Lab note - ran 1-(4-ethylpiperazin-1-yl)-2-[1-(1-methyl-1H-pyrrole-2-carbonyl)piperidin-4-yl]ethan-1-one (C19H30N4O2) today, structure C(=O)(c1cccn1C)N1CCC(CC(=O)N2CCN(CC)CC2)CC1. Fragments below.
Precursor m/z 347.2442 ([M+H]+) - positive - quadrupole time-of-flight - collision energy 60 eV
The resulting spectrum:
strong (>30%): 108.0452
medium (5-30%): 80.0506 115.1240
weak (<5%): 113.1081
CCS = 177.2
